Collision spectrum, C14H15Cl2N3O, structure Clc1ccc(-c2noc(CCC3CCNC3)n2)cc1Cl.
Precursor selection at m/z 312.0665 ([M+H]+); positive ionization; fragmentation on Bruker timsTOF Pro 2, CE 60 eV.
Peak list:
67.042 14 C4H5N+
80.050 13
82.066 100 C5H8N+
108.985 3 C6H2Cl+
132.961 2
144.962 14 C6H3Cl2+
171.973 3
184.966 2 C7H3Cl2N2+
CCS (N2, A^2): 173.8
